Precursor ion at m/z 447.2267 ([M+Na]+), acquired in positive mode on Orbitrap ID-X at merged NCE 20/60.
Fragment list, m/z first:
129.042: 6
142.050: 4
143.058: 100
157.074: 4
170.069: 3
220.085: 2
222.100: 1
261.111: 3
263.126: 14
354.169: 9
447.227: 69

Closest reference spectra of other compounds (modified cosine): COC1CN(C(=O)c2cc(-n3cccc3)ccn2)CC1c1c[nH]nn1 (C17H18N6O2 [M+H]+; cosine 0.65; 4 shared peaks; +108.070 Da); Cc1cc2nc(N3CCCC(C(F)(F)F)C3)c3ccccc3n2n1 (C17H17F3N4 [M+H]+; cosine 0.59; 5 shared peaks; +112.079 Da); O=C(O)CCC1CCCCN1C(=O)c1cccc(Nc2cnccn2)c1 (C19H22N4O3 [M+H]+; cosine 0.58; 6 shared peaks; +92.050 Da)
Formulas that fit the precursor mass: C26H28N6 (-0.2 ppm), C18H29F5N6 (+0.2 ppm), C12H31F3N8O5 (+1.2 ppm), C18H32N8O2S (+1.4 ppm), C15H31ClF2N10 (-3.5 ppm); 40 CHNOPSFCl formulas within 5 ppm
Give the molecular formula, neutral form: C26H28N6
Q: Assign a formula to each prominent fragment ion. 354.169 C20H21N5Na+, 263.126 C14H16N4Na+, 157.074 C8H10N2Na+, 143.058 C7H8N2Na+, 129.042 C6H6N2Na+
What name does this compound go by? TPEN
Elucidated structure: c1ccc(CN(CCN(Cc2ccccn2)Cc2ccccn2)Cc2ccccn2)nc1
